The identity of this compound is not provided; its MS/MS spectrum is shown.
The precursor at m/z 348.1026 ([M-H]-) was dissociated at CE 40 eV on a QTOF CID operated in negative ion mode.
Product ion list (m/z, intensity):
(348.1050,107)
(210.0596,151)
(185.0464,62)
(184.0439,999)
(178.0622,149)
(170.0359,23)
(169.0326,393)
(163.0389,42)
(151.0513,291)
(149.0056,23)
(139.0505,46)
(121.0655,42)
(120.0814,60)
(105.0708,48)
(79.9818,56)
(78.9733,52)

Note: [M-H]- assumed; M = 348.1026 + 1.0073 = 349.1099 Da.
Even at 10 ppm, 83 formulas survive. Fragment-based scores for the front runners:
C16H19N3O4S +0.7 ppm, 100%
C15H17FN5O2P -1.5 ppm, 100%
C13H20FN3O5S -2.6 ppm, 99%
C10H20N7O3PS +3.7 ppm, 99%
Tie-break: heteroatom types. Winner C16H19N3O4S (+0.7 ppm, RDBE 9); runner-up C15H17FN5O2P needs more element kinds.
Diagnostic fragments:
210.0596 C10H12NO2S-, loss of C6H6N2O2
184.0439 C8H10NO2S-, loss of C8H8N2O2
178.0622 C8H8N3O2-, loss of C8H10O2S
169.0326 C8H9O2S-, loss of C8H9N3O2
151.0513 C7H7N2O2-, loss of C9H11NO2S
The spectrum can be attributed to methyl 3-[1-(2-ethylbenzenesulfonyl)azetidin-3-yl]-1H-pyrazole-5-carboxylate, C16H19N3O4S, CCc1ccccc1S(=O)(=O)N1CC(c2cc(C(=O)OC)[nH]n2)C1.
